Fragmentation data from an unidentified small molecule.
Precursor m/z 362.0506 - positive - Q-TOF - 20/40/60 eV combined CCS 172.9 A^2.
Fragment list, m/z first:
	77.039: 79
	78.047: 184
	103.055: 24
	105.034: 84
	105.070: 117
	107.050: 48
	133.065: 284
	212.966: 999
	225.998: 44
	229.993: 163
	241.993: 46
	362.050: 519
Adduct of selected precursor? [M+H]+. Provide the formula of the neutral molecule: C16H16BrN3O2. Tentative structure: O=C(NCC1Cc2ccccc2O1)c1[nH]nc(C2CC2)c1Br.
